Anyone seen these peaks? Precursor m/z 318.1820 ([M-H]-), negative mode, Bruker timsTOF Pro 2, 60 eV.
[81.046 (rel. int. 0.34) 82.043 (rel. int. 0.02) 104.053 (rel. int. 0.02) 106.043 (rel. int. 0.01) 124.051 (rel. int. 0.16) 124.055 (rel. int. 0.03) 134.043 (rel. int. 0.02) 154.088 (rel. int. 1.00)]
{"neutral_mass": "319.1896", "candidate_formulas": "C15H27F2N3S (-0.3 ppm), C17H25N3O3 (-1.0 ppm), C10H22FN9O2 (+3.8 ppm), C13H21N9O (+7.4 ppm); 16 CHNOPSFCl formulas within 10 ppm", "formula": "C17H25N3O3", "smiles": "O(C(=O)C12CCCC1CN(C(=O)c1c[nH]c(C)n1)C2)C(C)(C)C", "name": "tert-butyl (3aS,6aR)-2-(2-methyl-1H-imidazole-4-carbonyl)-octahydrocyclopenta[c]pyrrole-3a-carboxylate"}
